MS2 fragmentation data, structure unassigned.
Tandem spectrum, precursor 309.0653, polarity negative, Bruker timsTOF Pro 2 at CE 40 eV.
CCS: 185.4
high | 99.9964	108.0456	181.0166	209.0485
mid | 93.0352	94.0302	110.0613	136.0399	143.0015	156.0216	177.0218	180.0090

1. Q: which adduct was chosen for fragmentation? [M-H]-
2. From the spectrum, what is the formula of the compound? C14H15ClN2O4
3. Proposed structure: CCn1cc(Cl)cc1C(=O)NCc1cc(C(=O)O)c(C)o1
4. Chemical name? 5-{[(4-chloro-1-ethyl-1H-pyrrol-2-yl)formamido]methyl}-2-methylfuran-3-carboxylic acid
